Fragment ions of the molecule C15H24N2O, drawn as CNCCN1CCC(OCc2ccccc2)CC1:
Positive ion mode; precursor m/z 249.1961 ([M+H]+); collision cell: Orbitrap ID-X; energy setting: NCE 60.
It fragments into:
**high, above 30% of base peak** 91.054 [C7H7+]
**mid, 5-30%** 56.049 [C3H6N+], 58.065 [C3H8N+], 84.081 [C5H10N+]
**low, below 5%** 55.054 [C4H7+], 82.065 [C5H8N+], 110.096 [C7H12N+], 112.112 [C7H14N+], 218.155 [C14H20NO+]
